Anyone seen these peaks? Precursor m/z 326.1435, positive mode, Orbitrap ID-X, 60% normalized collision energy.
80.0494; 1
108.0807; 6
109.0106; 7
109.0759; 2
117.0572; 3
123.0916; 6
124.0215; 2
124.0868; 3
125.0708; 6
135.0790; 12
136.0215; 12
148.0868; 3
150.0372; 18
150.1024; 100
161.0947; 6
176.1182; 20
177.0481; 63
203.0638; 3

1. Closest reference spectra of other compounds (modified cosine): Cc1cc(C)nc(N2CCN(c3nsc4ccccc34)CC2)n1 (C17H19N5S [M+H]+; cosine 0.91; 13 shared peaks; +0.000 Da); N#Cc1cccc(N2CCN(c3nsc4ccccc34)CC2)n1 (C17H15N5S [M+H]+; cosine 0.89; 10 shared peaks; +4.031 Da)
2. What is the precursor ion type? [M+H]+
3. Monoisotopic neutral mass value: 325.1361
4. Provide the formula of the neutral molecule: C17H19N5S
5. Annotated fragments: 177.0481 C9H9N2S+; 176.1182 C10H14N3+; 161.0947 C9H11N3+; 150.1024 C8H12N3+; 136.0215 C7H6NS+; 135.0790 C7H9N3+
6. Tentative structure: CCc1cnc(N2CCN(c3nc4ccccc4s3)CC2)nc1
